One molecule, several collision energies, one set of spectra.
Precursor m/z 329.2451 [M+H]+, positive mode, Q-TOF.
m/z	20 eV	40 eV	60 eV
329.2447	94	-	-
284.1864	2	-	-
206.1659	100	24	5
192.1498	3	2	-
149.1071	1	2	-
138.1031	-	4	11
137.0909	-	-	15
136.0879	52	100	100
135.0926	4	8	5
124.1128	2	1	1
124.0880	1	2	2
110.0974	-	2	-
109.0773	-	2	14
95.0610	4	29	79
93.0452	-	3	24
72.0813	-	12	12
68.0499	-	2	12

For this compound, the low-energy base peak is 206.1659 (C12H20N3+) and the high-energy base peak is 136.0879 (C7H10N3+).
{"fragments": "206.1659 C12H20N3+; 138.1031 C7H12N3+; 136.0879 C7H10N3+; 109.0773 C6H9N2+; 95.0610 C5H7N2+; 93.0452 C5H5N2+; 72.0813 C4H10N+; 68.0499 C4H6N+", "formula": "C18H28N6", "smiles": "CCN1CCCC(CN(C)c2cc(C)ncn2)C1c1cnn(C)c1"}
